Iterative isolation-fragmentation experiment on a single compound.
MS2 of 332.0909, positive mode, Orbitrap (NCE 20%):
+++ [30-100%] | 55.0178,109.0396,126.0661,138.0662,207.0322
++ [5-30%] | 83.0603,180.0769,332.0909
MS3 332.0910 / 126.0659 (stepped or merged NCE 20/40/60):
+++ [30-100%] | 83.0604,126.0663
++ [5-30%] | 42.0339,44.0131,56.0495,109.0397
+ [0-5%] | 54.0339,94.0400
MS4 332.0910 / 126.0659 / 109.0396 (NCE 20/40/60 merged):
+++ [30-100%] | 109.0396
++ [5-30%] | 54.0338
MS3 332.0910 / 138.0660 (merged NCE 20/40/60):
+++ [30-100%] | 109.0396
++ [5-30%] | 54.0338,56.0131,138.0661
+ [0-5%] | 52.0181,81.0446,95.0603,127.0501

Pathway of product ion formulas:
C15H15ClN5O2+, minus C10H7ClN2O gives C5H8N3O+, minus H3N gives C5H5N2O+
C15H15ClN5O2+, minus C9H7ClN2O gives C6H8N3O+
{"adduct": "[M+H]+", "formula": "C15H14ClN5O2", "smiles": "Cn1nccc1C(=O)NCCc1nc(-c2cccc(Cl)c2)no1"}
